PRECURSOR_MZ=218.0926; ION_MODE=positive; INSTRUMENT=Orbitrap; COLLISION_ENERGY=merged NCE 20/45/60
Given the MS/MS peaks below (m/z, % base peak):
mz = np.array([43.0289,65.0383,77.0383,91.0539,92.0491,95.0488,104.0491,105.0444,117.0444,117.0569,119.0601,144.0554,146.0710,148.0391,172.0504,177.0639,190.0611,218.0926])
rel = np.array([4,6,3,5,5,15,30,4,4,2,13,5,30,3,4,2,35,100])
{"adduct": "[M+H]+", "neutral_mass": "217.0851", "neutral_losses": "C2H4 (ethylene) to 190.0611", "formula": "C11H11N3O2", "rdbe": "8", "groups": "carboxylic acid; benzene ring", "smiles": "c1(-c2ccc(C(=O)O)cc2)nncn1CC"}
